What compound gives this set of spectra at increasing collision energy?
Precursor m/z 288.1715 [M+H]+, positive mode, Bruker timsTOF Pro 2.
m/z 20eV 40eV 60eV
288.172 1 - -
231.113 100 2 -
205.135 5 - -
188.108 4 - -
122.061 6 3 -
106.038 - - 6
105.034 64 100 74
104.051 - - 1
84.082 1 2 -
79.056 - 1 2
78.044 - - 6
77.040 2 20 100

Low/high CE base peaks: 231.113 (C13H15N2O2+) / 77.040 (C6H5+).
- Neutral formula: C16H21N3O2
- Any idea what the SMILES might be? O=C(NC1CCN(C(=O)NC2CC2)CC1)c1ccccc1
